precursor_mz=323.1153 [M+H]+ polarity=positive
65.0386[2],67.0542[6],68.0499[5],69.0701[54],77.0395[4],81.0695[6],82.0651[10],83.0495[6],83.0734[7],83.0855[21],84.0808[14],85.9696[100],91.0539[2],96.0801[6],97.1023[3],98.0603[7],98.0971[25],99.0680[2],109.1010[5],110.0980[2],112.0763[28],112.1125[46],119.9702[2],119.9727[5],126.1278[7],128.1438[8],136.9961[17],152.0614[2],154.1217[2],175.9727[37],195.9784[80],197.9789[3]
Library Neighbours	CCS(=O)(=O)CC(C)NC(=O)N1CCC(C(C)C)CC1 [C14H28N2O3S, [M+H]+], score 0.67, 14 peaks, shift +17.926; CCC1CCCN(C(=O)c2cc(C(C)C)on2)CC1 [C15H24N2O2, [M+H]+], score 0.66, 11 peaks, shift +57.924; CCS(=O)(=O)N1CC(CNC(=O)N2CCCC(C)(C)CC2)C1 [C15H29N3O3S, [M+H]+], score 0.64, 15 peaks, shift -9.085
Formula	C12H17F3N4OS
Fragments	195.9784 C4HF3N3OS+, 112.1125 C7H14N+, 69.0701 C5H9+
Groups	urea, piperidine, trifluoromethyl
Smiles	CC(C)C1CCN(C(=O)Nc2nnc(C(F)(F)F)s2)CC1
Instrument	Bruker timsTOF Pro 2
Collision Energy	60 eV
Ccs	173.6
